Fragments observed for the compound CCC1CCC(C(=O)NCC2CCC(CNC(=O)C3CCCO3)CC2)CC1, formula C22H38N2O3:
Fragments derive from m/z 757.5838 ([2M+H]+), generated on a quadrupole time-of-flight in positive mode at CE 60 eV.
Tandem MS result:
> 30 %	241.1914
5–30 %	224.1653 379.2955 111.1168
≤ 5 %	281.2595 126.1292
Collision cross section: 287.8
